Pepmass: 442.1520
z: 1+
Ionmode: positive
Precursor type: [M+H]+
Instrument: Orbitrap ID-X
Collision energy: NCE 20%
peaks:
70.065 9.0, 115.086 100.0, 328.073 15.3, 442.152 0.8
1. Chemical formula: C19H22F3N5O2S
2. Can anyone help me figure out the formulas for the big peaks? 328.073 C14H13F3N3OS+; 115.086 C5H11N2O+; 70.065 C4H8N+
3. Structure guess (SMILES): c1(-c2sc(NC(=O)N3CCCC3C(N)=O)nc2C)ccnc(C(C)(C)C(F)(F)F)c1
4. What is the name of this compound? alpelisib
